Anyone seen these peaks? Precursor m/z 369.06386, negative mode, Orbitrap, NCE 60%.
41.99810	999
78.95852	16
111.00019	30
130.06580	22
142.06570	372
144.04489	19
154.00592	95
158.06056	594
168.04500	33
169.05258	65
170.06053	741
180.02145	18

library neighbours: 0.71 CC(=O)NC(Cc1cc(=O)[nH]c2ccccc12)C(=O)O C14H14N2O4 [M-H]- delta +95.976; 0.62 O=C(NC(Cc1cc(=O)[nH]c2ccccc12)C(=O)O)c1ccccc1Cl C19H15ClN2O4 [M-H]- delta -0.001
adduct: [M-H]-
neutral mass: 370.0720
candidate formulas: C15H13F3N4O2S (0.0 ppm), C14H24Cl2N2OS2 (+1.2 ppm), C23H9F3N2 (-1.7 ppm), C19H15ClN2O4 (-2.4 ppm); 81 CHNOPSFCl formulas within 5 ppm
formula: C19H15ClN2O4
fragments: 170.06053 C11H8NO-, 158.06056 C10H8NO-, 41.99810 CNO-
groups: carboxylic acid, amide, benzene ring, pyridine, aryl chloride
smiles: C(Cc1cc(=O)[nH]c2ccccc12)(NC(=O)c1ccc(Cl)cc1)C(=O)O
name: rebamipide
